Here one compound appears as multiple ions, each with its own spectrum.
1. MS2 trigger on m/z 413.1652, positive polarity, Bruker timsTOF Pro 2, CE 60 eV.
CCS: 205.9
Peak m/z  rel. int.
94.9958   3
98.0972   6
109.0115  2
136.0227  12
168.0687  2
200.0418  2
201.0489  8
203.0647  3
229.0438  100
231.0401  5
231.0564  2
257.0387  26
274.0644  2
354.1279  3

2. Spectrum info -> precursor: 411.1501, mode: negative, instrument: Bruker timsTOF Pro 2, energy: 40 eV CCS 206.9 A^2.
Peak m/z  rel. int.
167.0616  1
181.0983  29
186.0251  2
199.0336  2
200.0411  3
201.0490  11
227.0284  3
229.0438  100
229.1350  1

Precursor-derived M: 412.1579 from 413.1652 as [M+H]+; 412.1574 from 411.1501 as [M-H]-.
Provide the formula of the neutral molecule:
C21H24N4O3S
For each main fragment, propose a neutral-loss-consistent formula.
from the [M-H]- precursor, 229.0438 C12H9N2OS-; 201.0490 C11H9N2S-; 181.0983 C9H13N2O2-
Best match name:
2-(furan-2-yl)-4,5-dimethyl-N-[1-(methylcarbamoyl)cyclohexyl]thieno[2,3-d]pyrimidine-6-carboxamide
Putative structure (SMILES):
CNC(=O)C1(NC(=O)c2sc3nc(-c4ccco4)nc(C)c3c2C)CCCCC1
